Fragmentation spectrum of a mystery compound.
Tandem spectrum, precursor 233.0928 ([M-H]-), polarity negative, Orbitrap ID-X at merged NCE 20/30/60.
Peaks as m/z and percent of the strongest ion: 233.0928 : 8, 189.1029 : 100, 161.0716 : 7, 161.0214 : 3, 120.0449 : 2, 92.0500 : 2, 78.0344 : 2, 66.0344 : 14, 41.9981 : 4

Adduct [M-H]- -> M = 233.0928 + 1.0073 = 234.1001 Da
Neutral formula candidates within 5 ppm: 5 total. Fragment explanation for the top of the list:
C10H16F2N2S -0.6 ppm, 14%
C12H14N2O3 -1.6 ppm, 98%
C7H15ClN6O +2.1 ppm, 22%
C6H15N6O2P +2.8 ppm, 24%
C7H14F4N2O2 +4.0 ppm, 0%
C12H14N2O3 is favoured by the fragmentation data (-1.6 ppm; RDBE 7).
MS2 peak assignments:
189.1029 C11H13N2O-, loss of carbon dioxide (CO2)
161.0716 C9H9N2O-, loss of C3H4O2
66.0344 C4H4N-, loss of C8H9NO3
41.9981 CNO-, loss of C11H13NO2; cyanate
Cleaved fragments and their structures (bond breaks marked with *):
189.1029 *c1cccc(C(=O)NC2(C)CCC2)n1
66.0344 *NC1(*)CCC1
Everything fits CC1(NC(=O)c2cccc(C(=O)O)n2)CCC1, a C12H14N2O3 molecule.
